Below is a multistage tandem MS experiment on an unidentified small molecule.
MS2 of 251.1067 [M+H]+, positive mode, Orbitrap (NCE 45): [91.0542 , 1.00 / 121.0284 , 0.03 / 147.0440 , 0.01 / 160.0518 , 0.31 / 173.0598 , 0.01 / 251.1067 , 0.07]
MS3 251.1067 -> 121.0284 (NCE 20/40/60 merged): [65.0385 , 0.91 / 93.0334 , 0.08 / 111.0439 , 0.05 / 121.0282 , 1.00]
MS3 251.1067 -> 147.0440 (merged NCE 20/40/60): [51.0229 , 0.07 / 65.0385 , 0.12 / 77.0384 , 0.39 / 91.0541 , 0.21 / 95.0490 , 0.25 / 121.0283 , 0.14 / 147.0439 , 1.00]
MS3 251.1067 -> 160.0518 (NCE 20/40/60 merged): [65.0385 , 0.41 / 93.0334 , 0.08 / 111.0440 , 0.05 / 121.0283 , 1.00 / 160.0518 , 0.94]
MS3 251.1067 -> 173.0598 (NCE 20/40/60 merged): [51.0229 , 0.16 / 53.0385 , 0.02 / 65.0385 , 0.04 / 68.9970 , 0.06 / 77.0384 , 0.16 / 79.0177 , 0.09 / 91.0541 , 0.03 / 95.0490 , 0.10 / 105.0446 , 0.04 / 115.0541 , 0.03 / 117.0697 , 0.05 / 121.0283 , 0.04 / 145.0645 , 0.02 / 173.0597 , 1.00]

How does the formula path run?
C17H15O2+ -(C8H8)-> C9H7O2+
C17H15O2+ -(C7H7)-> C10H8O2+
C17H15O2+ -(C6H6)-> C11H9O2+
Question: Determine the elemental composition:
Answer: C17H14O2
Question: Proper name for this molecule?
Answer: 2-(2-Phenylethyl)chromone
Question: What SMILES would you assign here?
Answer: O=c1cc(CCc2ccccc2)oc2ccccc12
Question: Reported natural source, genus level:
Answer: Aquilaria
